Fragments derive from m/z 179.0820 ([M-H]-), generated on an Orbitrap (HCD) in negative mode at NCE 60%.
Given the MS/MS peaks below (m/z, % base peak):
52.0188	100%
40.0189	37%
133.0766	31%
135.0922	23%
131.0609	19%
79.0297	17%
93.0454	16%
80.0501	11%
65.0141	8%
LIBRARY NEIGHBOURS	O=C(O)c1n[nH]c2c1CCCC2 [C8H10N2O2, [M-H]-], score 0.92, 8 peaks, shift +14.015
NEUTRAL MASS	180.0899
FORMULA	C9H12N2O2
FRAGMENTS	135.0922 C8H11N2-; 133.0766 C8H9N2-; 131.0609 C8H7N2-; 93.0454 C5H5N2-; 79.0297 C4H3N2-; 65.0141 C3HN2-
RDBE	5
SMILES	CC1CCc2[nH]nc(C(=O)O)c2C1
